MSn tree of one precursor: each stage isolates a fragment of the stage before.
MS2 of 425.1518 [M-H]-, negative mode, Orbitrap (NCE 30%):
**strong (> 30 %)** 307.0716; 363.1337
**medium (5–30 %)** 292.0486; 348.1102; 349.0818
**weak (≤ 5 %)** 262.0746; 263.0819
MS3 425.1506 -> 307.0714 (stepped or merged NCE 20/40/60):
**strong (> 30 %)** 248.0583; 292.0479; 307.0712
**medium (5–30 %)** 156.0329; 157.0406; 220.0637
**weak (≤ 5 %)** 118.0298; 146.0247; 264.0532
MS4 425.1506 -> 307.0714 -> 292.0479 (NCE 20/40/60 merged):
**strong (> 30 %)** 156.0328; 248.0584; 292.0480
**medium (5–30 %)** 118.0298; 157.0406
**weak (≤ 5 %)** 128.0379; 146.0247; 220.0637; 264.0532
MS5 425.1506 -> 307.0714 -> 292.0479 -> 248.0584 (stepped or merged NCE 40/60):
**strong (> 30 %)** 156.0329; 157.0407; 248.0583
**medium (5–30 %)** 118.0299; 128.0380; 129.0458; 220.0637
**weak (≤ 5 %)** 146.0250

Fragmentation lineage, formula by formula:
C23H22FN2O5- -(C6H11FO)-> C17H11N2O4- -(CH3)-> C16H8N2O4- -(CO2)-> C15H8N2O2-
Formula: C23H23FN2O5
Smiles: c1(F)ccc(C(=O)OC(C)(C)C)cc1NC(=O)c1cn(C(C)=O)c2ccc(OC)cc12
Name: CBP/p300-IN-1
